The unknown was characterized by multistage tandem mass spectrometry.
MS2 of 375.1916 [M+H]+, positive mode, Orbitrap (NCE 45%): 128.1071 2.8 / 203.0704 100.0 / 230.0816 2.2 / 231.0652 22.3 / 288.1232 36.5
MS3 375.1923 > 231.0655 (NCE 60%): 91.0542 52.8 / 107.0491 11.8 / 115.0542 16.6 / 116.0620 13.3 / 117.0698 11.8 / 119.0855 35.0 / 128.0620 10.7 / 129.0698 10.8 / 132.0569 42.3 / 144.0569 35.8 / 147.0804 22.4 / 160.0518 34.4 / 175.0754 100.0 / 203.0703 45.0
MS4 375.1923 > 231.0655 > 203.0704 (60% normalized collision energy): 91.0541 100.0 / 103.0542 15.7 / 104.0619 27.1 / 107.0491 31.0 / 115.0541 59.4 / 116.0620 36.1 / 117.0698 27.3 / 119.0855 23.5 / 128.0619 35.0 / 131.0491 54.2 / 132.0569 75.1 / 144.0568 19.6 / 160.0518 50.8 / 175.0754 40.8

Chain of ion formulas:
C20H27N2O5+ -(C7H16N2O)-> C13H11O4+ -(CO)-> C12H11O3+
Formula: C20H26N2O5. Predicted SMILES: Cc1c(CC(=O)NCCCN2CCOCC2)c(=O)oc2c(C)c(O)ccc12.
